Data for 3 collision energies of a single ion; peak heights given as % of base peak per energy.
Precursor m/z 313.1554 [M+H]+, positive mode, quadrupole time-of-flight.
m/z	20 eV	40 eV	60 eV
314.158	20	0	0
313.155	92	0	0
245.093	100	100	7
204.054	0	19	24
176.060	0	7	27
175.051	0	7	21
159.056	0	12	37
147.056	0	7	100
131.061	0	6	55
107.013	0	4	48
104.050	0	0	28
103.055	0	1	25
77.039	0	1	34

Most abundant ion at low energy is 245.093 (C13H13N2O3+); at high energy it is 147.056 (C8H7N2O+).
Question: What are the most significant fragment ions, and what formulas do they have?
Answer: 245.093 C13H13N2O3+, 204.054 C10H8N2O3+, 176.060 C9H8N2O2+, 175.051 C9H7N2O2+, 159.056 C9H7N2O+, 147.056 C8H7N2O+, 131.061 C8H7N2+, 107.013 C6H3O2+
Question: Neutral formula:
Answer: C18H20N2O3
Question: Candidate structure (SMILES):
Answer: O=c1ccc(-c2ccc3c(c2)OCCCO3)nn1CC1CCC1
